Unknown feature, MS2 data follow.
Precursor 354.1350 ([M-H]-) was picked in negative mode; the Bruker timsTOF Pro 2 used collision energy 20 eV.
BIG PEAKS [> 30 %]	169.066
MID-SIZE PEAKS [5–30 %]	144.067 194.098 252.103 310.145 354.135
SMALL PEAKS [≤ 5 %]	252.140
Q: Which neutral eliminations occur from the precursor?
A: CO2 (carbon dioxide) to 310.145
Q: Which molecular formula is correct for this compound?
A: C20H21NO5
Q: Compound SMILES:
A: O=C(O)CC1COCCN1C(=O)COc1ccccc1-c1ccccc1
